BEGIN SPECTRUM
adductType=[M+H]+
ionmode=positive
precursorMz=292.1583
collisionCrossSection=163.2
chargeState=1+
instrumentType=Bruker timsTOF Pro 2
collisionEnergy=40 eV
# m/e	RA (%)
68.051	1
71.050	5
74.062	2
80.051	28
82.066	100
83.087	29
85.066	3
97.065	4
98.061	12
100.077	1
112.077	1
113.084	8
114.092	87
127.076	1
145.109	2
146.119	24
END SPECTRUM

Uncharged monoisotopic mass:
291.1504
Determine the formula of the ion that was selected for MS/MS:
C13H26NO4S+
What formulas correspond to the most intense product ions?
146.119 C7H16NO2+; 114.092 C6H12NO+; 83.087 C6H11+; 82.066 C5H8N+; 80.051 C5H6N+
Composition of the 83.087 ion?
C6H11+
Neutral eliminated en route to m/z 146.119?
C6H10O2S
What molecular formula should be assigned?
C13H25NO4S
Number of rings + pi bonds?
2
What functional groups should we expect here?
methoxy; sulfonamide; pyrrolidine
Proposed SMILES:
COCC1CC(OC)CN1S(=O)(=O)CC1CCCC1
